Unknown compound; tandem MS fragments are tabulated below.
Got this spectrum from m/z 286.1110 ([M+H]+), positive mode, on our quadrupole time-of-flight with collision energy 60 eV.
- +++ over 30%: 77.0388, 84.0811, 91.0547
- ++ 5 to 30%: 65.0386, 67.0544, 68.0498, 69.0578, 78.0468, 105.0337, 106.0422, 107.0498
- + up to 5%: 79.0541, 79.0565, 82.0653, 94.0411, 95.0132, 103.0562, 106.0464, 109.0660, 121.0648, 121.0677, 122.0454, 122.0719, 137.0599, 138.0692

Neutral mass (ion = [M+H]+): 286.1110 - 1.0073 = 285.1037 Da.
Note: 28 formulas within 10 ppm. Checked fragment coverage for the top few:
C11H13F2N5O2 0.0 ppm, 100%
C13H19NO4S +0.9 ppm, 100%
C11H16FN5OS -7.8 ppm, 100%
C13H16FNO5 +8.7 ppm, 100%
Fragments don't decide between C13H19NO4S and C11H13F2N5O2 here. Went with C13H19NO4S (+0.9 ppm, RDBE 5).
Peak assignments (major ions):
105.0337 C7H5O+, loss of C6H15NO3S
91.0547 C7H7+, loss of C6H13NO4S
84.0811 C5H10N+, loss of C8H10O4S
78.0468 C6H6+, loss of C7H14NO4S
77.0388 C6H5+, loss of C7H15NO4S; phenyl
69.0578 C4H7N+, loss of C9H13O4S
65.0386 C5H5+, loss of C8H15NO4S
Explained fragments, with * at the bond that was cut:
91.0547 *c1ccc(*)c(C)c1
This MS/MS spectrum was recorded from COc1ccc(S(=O)(=O)NCC2CCCO2)cc1C, which has the formula C13H19NO4S.
Stereochemistry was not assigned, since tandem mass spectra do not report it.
